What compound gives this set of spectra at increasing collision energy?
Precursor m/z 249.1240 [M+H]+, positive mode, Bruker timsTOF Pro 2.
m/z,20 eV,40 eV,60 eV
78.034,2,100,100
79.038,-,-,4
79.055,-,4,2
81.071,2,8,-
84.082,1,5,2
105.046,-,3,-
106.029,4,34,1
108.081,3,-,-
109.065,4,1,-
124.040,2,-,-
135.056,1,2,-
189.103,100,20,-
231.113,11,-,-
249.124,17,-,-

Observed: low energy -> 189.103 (C11H13N2O+) base peak; high energy -> 78.034 (C5H4N+) base peak.
1. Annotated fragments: 231.113 C13H15N2O2+, 189.103 C11H13N2O+, 106.029 C6H4NO+, 78.034 C5H4N+
2. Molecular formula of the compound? C13H16N2O3
3. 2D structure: O=C(O)CC1CCCCN1C(=O)c1ccccn1
